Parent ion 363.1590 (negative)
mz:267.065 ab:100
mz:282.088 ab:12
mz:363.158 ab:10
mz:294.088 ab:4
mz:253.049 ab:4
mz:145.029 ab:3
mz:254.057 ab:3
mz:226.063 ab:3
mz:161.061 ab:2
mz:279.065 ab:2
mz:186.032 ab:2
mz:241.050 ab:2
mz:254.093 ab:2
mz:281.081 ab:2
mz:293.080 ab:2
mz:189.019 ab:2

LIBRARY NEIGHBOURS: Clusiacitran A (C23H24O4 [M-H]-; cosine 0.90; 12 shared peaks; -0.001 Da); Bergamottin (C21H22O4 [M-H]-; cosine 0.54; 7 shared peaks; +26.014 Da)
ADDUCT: [M-H]-
NEUTRAL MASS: 364.1675
FORMULA: C23H24O4
RDBE: 12
NP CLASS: Polyketides > Phloroglucinols > Acyl phloroglucinols
SMILES: CC12CCC3C1C(c1c(cc(O)c(C(=O)c4ccccc4)c1O)O2)C3(C)C
NAME: Clusiacyclol A
REPORTED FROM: Clusia multiflora
INSTRUMENT: Orbitrap ID-X
COLLISION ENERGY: 45% (normalized)
